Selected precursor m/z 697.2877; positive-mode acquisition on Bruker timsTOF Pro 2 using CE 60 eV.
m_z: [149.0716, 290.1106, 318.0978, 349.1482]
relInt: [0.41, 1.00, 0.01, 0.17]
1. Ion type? [2M+H]+
2. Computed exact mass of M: 348.1398
3. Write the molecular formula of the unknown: C17H18F2N4O2
4. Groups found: amide, benzene ring, pyridine, aryl fluoride
5. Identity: 2-(3,4-difluorophenyl)-2-{[6-(dimethylamino)pyridin-3-yl]formamido}-N-methylacetamide
6. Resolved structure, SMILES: CNC(=O)C(NC(=O)c1ccc(N(C)C)nc1)c1ccc(F)c(F)c1
